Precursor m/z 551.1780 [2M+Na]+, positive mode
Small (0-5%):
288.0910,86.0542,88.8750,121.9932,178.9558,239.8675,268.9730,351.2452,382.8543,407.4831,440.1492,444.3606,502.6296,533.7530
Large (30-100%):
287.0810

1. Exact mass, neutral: 264.0932
2. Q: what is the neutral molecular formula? C13H16N2O2S
3. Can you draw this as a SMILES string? Cc1coc(C)c1C(=O)NC(C)(C)c1nccs1
4. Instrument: Bruker timsTOF Pro 2
5. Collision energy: 20 eV
6. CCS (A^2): 222.6
